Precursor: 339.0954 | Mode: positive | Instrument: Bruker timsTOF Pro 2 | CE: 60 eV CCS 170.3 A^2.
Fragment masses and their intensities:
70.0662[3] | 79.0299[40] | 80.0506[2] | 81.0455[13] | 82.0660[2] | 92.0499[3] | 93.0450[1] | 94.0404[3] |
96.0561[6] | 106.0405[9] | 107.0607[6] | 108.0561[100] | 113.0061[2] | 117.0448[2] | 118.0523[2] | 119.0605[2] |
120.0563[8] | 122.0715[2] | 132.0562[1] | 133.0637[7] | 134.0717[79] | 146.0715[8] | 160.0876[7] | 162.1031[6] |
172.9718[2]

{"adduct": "[M+H]+", "formula": "C14H18N4O2S2", "smiles": "Cc1ccc(S(=O)(=O)NC2CCN(c3ncccn3)CC2)s1"}
